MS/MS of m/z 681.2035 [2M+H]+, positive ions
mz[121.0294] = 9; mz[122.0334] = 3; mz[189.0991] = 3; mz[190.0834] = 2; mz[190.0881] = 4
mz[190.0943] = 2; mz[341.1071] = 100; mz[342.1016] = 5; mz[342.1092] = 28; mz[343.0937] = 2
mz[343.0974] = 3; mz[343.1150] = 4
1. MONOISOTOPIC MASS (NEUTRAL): 340.0994
2. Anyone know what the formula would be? C17H16N4O2S
3. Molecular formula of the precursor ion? C34H33N8O4S2+
4. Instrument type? Bruker timsTOF Pro 2
5. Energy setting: stepped 20/40/60 eV
